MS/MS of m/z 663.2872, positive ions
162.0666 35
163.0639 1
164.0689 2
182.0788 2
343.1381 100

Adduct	[2M+Na]+
Formula	C15H20N4O4
Smiles	CCC(C)C(=O)NCC(=O)OCCn1nc2ccccn2c1=O
Name	2-{3-oxo-2H,3H-[1,2,4]triazolo[4,3-a]pyridin-2-yl}ethyl 2-(2-methylbutanamido)acetate
Instrument	Bruker timsTOF Pro 2
Collision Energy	60 eV
Ccs	243.9
